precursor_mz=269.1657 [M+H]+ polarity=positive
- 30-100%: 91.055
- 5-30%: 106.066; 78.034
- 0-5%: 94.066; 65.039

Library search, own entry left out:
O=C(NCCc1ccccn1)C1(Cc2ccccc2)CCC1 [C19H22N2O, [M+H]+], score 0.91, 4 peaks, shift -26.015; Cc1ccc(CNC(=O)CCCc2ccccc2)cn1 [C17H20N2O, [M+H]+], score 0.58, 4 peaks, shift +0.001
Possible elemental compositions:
C17H20N2O (+3.2 ppm), C7H18F2N8O (+4.7 ppm), C11H22F2N2O3 (-5.3 ppm), C9H24N4O3S (+5.6 ppm), C10H17FN8 (+9.0 ppm); 14 CHNOPSFCl formulas within 10 ppm
Candidate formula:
C17H20N2O
Determine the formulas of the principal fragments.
106.066 C7H8N+, 94.066 C6H8N+, 91.055 C7H7+, 78.034 C5H4N+
Loss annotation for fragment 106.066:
C10H13NO
SMILES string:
CCC(C(=O)NCCc1ccccn1)c1ccccc1
Which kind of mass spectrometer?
Bruker timsTOF Pro 2
Collision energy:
60 eV
Collision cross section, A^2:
166.1
